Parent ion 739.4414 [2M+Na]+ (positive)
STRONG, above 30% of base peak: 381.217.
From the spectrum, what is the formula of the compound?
C21H30N2O3
Which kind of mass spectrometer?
Bruker timsTOF Pro 2
Which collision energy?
stepped 20/40/60 eV
CCS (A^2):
263.7
